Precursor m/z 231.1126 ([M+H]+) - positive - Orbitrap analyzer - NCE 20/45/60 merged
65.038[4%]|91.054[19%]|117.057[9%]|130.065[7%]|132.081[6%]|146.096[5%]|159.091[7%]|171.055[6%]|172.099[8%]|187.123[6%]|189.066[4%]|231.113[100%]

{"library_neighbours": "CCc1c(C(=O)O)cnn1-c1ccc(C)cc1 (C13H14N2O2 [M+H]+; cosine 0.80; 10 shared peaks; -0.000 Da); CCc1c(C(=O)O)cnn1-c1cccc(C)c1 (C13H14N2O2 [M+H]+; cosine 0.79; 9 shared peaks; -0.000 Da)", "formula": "C13H14N2O2", "fragments": "187.123 C12H15N2+, 172.099 C11H12N2+, 171.055 C10H7N2O+, 159.091 C10H11N2+, 91.054 C7H7+", "smiles": "C(C)c1c(C(=O)O)cnn1-c1ccccc1C"}
